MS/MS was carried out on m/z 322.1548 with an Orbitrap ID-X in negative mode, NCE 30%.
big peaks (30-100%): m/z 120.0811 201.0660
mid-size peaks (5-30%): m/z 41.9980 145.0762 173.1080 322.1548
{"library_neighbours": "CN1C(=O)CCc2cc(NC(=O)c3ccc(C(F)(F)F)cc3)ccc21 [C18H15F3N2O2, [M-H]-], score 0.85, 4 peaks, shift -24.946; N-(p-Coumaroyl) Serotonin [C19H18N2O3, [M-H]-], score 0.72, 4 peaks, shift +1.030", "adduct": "[M-H]-", "formula": "C19H21N3O2", "fragments": "201.0660 C11H9N2O2-; 145.0762 C9H9N2-; 120.0811 C8H10N-", "diagnostic_ions": "41.9980 = cyanate", "smiles": "Cc1cc(C)cc(NC(=O)NC2CCN(c3ccccc3)C2=O)c1", "name": "1-(3,5-DIMETHYLPHENYL)-3-(2-OXO-1-PHENYLPYRROLIDIN-3-YL)UREA"}
